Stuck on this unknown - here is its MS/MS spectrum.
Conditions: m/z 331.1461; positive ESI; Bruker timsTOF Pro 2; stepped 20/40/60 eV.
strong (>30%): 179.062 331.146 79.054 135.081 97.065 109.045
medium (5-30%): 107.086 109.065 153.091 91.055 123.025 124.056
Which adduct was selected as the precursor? [M+H]+
What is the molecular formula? C18H19FN2O3
Structure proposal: C1CC(C2CC2C(=O)Nc2cc(-c3ccccc3F)on2)CCO1
Compound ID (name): rac-(1R,2S)-N-[5-(2-fluorophenyl)-1,2-oxazol-3-yl]-2-(oxan-4-yl)cyclopropane-1-carboxamide
